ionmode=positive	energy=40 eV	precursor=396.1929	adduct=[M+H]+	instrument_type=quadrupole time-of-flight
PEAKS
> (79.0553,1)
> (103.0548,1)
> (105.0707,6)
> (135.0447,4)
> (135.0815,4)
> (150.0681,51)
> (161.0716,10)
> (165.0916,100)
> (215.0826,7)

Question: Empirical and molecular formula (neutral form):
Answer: C22H25N3O4
Question: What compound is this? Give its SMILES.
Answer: COc1ccc(OC)c(C(C)NC(=O)CCn2cnc3c(C)cccc3c2=O)c1
